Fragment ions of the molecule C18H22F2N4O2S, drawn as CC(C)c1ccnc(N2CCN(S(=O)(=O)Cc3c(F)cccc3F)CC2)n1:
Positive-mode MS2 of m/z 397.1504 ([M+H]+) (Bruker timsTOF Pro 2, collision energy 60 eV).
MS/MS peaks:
STRONG: 127.0362
MEDIUM: 123.0806	138.1034	164.1199
WEAK: 101.0209	107.0303	122.0737	148.0877	149.0956	150.1036	162.1035
Ion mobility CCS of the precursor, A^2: 184.2
